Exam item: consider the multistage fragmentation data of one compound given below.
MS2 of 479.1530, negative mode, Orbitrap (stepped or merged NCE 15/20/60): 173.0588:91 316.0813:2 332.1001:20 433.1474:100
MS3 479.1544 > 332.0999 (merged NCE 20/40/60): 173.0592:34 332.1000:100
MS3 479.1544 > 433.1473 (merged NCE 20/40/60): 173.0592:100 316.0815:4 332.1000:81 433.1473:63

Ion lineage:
C22H22F3N4O5- -(CH2O2)-> C21H20F3N4O3-
Adduct	[M+HCOO]-
Formula	C21H21F3N4O3
Smiles	Cc1nc2ccc(NCc3cccc(C(F)(F)F)c3)cc2n(CCNC(=O)CO)c1=O
